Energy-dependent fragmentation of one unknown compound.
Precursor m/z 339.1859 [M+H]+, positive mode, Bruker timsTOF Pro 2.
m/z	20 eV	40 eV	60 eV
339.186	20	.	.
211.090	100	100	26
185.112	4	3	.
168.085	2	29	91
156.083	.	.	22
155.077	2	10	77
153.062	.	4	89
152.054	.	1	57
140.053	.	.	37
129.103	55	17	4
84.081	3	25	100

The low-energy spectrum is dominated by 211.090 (C10H15N2OS+), the high-energy spectrum by 84.081 (C5H10N+).
Propose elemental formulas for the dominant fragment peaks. 211.090 C10H15N2OS+; 168.085 C9H14NS+; 155.077 C8H13NS+; 153.062 C8H11NS+; 152.054 C8H10NS+; 140.053 C7H10NS+; 129.103 C6H13N2O+; 84.081 C5H10N+
Provide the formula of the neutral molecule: C16H26N4O2S
Write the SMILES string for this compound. CC(C)(C)c1csc(CCNC(=O)NC2CCCCNC2=O)n1
Compound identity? 3-[2-(4-tert-butyl-1,3-thiazol-2-yl)ethyl]-1-(2-oxoazepan-3-yl)urea
